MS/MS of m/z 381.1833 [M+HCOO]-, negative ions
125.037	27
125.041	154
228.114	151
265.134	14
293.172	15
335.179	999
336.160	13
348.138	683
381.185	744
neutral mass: 336.1849
formula: C18H25FN2O3
smiles: C1(NC(=O)NC(C)c2ccc(F)c(OC)c2)CCOC(C2CC2)C1
instrument: Bruker timsTOF Pro 2
collision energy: stepped 20/40/60 eV
ccs: 192.2
